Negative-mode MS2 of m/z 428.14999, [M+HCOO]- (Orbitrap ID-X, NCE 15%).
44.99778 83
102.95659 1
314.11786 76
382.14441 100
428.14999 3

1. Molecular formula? C17H25N3O5S
2. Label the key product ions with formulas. 382.14441 C17H24N3O5S-; 314.11786 C13H20N3O4S-
3. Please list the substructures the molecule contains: amide, sulfone, tertiary amine, piperidine, furan
4. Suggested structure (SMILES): O=C(NCCN1CCS(=O)(=O)CC1)C1CCCCN1C(=O)c1ccco1
